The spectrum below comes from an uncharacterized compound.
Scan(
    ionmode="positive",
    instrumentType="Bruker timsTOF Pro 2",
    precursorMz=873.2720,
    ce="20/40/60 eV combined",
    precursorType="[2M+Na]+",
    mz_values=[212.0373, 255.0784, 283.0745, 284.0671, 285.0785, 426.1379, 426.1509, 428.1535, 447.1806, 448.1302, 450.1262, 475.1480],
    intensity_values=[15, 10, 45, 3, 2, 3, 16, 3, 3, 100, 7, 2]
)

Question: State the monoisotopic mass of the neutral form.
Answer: 425.1409
Question: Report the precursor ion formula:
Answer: C44H46N6NaO8S2+
Question: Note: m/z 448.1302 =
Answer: C22H23N3NaO4S+
Question: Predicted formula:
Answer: C22H23N3O4S
Question: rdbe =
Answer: 13
Question: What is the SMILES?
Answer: CN(CC(=O)Nc1cccc2ccccc12)C(=O)c1cccc(S(=O)(=O)N(C)C)c1
Question: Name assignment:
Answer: 2-{1-[3-(dimethylsulfamoyl)phenyl]-N-methylformamido}-N-(naphthalen-1-yl)acetamide
